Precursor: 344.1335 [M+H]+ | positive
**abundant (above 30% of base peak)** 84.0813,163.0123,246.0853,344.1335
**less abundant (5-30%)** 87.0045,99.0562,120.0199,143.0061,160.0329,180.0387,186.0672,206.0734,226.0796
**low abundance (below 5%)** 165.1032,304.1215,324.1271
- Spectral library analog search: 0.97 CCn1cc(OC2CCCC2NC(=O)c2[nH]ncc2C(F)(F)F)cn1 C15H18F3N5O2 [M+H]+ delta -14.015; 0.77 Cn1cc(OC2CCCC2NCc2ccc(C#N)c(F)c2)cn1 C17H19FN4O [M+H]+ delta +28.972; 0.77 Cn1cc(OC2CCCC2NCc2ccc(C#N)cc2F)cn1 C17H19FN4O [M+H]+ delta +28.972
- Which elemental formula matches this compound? C14H16F3N5O2
- Assign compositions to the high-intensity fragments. 246.0853 C10H11F3N3O+; 180.0387 C5H5F3N3O+; 163.0123 C5H2F3N2O+; 99.0562 C4H7N2O+; 84.0813 C5H10N+
- Degrees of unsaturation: 8
- Report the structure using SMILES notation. Cn1cc(OC2CCCC2NC(=O)c2[nH]ncc2C(F)(F)F)cn1
- Instrument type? Bruker timsTOF Pro 2
- CE: 20/40/60 eV combined
- CCS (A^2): 171.8
